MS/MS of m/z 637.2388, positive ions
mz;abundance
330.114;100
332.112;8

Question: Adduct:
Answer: [2M+Na]+
Question: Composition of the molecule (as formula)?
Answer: C16H21NO3S
Question: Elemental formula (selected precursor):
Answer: C32H42N2NaO6S2+
Question: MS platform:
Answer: Bruker timsTOF Pro 2
Question: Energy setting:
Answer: 20/40/60 eV combined
Question: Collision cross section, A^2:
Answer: 254.9
